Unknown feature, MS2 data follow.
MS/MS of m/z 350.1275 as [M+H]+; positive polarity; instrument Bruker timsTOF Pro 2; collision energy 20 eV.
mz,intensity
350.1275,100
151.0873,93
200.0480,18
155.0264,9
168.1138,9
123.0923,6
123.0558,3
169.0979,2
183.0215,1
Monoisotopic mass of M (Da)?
349.1193
Best-matching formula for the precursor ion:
C17H21ClN3O3+
Main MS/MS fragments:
200.0480 C9H11ClNO2+; 155.0264 C8H8ClO+; 151.0873 C8H11N2O+
Any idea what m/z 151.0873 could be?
C8H11N2O+
What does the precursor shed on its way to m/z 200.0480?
C8H10N2O
Determine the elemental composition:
C17H20ClN3O3
Equivalents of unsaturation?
9
Contained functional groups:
amide; methoxy; benzene ring; imidazole; aryl chloride
Output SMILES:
COc1cccc(Cl)c1CC(=O)NC1(c2nc(C)c[nH]2)CCOC1
